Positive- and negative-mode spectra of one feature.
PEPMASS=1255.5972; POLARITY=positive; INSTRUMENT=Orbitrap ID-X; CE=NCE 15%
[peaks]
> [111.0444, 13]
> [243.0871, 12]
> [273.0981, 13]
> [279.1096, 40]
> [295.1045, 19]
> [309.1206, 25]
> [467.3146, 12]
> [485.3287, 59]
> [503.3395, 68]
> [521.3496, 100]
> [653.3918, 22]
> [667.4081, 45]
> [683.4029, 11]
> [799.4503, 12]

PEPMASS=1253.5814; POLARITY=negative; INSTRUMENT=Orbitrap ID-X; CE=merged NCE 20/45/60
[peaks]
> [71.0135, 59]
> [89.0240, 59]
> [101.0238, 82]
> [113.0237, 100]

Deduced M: 1254.5899 from 1255.5972 as [M+H]+; 1254.5887 from 1253.5814 as [M-H]-.
1. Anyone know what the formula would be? C58H94O29
2. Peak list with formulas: from the [M-H]- precursor, 101.0238 C4H5O3-; 89.0240 C3H5O3-; 71.0135 C3H3O2-
3. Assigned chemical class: Lipids and lipid-like molecules / Prenol lipids
4. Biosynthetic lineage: Terpenoids / Triterpenoids / Oleanane triterpenoids
5. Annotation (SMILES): C1C=C2C3CC(C)(C)CCC3(C(=O)OC3OCC(O)C(O)C3OC3OC(C)C(OC4OCC(O)C(O)C4O)C(O)C3O)C(O)CC2(C)C2(C)CCC3C(C)(CC(O)C(OC4OC(COC5OC(CO)C(O)C(O)C5O)C(O)C(O)C4O)C3(CO)CO)C12
6. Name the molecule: Deapi-platycodin D3
7. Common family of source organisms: Campanulaceae
